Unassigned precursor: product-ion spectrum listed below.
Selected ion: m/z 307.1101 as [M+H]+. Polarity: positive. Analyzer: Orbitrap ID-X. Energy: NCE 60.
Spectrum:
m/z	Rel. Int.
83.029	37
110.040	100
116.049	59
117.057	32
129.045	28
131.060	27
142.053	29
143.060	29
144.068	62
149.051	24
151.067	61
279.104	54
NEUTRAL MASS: 306.1029
FORMULA: C16H11FN6
RDBE: 14
GROUPS: benzene ring, pyridine, aryl fluoride
SMILES: Nc1c(-c2nnnn2-c2ccc(F)cc2)cnc2ccccc12
